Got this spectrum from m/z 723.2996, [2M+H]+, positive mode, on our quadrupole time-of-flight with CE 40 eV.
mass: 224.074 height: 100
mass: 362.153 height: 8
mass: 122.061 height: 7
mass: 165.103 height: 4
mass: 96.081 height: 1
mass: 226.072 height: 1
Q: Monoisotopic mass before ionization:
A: 361.1460
Q: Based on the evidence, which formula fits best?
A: C18H23N3O3S
Q: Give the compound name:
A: N-{1-[4-(1,1-dioxo-1lambda6,2-thiazolidin-2-yl)phenyl]ethyl}-3,5-dimethyl-1H-pyrrole-2-carboxamide
Q: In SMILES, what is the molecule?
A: Cc1cc(C)c(C(=O)NC(C)c2ccc(N3CCCS3(=O)=O)cc2)[nH]1
